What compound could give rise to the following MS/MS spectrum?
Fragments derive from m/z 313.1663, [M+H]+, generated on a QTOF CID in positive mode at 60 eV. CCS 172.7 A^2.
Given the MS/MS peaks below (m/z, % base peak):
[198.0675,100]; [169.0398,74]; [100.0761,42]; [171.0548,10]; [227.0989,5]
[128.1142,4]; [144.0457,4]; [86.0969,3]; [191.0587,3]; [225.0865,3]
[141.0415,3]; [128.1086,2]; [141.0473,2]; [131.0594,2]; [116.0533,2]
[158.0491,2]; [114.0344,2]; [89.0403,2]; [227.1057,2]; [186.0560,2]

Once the [M+H]+ adduct is accounted for, M = 313.1663 - 1.0073 = 312.1590 Da.
Neutral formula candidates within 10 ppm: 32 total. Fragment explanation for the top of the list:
C9H22ClFN8O +0.4 ppm, 93%
C17H20N4O2 +1.3 ppm, 92%
C9H24N6O4S +3.4 ppm, 90%
C12H21ClN8 +4.0 ppm, 71%
C10H17FN10O +6.2 ppm, 63%
Result: C17H20N4O2 (+1.3 ppm, RDBE 10). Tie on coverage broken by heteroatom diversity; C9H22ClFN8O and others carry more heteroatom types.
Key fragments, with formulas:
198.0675 C11H8N3O+, loss of C6H13NO
171.0548 C10H7N2O+, loss of C7H14N2O
169.0398 C10H5N2O+, loss of C7H16N2O
100.0761 C5H10NO+, loss of C12H11N3O; methylene-morpholinium
86.0969 C5H12N+, loss of C12H9N3O2
Fragments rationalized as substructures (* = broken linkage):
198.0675 *CNc1ncnc2c1oc1ccccc12
171.0548 *c1ncnc2c1oc1ccccc12
169.0398 *c1ncnc2c1oc1ccccc12
100.0761 *CN1CCOCC1
This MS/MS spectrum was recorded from C(CCN1CCOCC1)Nc1ncnc2c1oc1ccccc12, which has the formula C17H20N4O2.
